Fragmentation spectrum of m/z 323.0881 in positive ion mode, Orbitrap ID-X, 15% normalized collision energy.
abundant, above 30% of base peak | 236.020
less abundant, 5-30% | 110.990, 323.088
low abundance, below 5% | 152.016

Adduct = [M+H]+
Candidate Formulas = C15H18N2O2S2 (-0.5 ppm), C9H15ClF4N4O2 (-3.5 ppm), C12H19FN2O3S2 (-4.0 ppm), C11H18ClF3O5 (+4.2 ppm); 46 CHNOPSFCl formulas within 5 ppm
Formula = C15H18N2O2S2
Precursor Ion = C15H19N2O2S2+
Fragments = 236.020 C11H10NOS2+; 110.990 C5H3OS+
Groups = amide; tertiary amine; morpholine; thiophene
Smiles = c1(C(CNC(=O)c2cccs2)N2CCOCC2)cccs1
